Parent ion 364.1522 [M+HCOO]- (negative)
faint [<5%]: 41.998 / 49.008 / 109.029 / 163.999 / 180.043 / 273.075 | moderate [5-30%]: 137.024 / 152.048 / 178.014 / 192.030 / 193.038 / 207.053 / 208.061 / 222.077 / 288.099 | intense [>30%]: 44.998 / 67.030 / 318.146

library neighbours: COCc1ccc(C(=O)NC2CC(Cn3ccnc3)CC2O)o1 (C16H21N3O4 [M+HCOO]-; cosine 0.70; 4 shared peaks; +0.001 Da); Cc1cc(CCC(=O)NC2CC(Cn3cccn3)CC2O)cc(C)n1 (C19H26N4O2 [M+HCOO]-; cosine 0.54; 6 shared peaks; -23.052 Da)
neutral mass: 319.1532
formula: C16H21N3O4
precursor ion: C17H22N3O6-
fragments: 318.146 C16H20N3O4-; 208.061 C10H10NO4-; 193.038 C9H7NO4-; 152.048 C8H8O3-; 67.030 C3H3N2-
diagnostic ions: 41.998 = cyanate
rdbe: 8
groups: amide, methoxy, benzene ring, imidazole
smiles: c1cncn1CCCNC(=O)c1cc(OC)c(OC)c(OC)c1
instrument: Orbitrap ID-X, MSn scans merged into one pseudo-MS2
collision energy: stepped or merged NCE 15/20/40/60
